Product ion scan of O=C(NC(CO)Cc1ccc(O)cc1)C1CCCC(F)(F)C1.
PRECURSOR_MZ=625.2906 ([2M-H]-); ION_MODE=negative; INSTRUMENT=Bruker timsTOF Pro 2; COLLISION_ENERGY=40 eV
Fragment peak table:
312.1417	100	C16H20F2NO3-
292.1354	15	C16H19FNO3-
149.0602	2	C9H9O2-
